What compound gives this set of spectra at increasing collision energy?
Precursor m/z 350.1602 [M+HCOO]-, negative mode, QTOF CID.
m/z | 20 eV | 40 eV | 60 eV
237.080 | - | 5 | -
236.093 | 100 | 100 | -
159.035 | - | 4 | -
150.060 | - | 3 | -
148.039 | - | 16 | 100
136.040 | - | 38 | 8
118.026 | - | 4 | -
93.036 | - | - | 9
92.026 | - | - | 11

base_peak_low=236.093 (C12H14NO4-); base_peak_high=148.039 (C8H6NO2-)
FRAGMENTS: 236.093 C12H14NO4-; 148.039 C8H6NO2-; 136.040 C7H6NO2-; 92.026 C6H4O-
FORMULA: C17H23NO4
SMILES: CC(C)=CCOc1cccc(C(=O)NCC2(O)CCOC2)c1
